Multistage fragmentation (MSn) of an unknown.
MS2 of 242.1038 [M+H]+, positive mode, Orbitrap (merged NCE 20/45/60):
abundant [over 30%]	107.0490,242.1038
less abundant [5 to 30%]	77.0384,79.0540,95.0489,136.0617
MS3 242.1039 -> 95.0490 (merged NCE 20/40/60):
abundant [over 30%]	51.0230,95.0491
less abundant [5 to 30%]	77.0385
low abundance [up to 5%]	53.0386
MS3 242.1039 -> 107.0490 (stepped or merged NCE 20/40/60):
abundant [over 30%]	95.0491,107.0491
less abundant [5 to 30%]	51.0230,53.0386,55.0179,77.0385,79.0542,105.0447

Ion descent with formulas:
C12H12N5O+ -(C6H5N5)-> C6H7O+
C12H12N5O+ -(C5H5N5)-> C7H7O+
Q: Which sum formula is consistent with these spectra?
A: C12H11N5O
Q: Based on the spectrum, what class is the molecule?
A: Organoheterocyclic compounds > Imidazopyrimidines > Purines and purine derivatives
Q: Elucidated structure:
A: Oc1cccc(CNc2ncnc3nc[nH]c23)c1
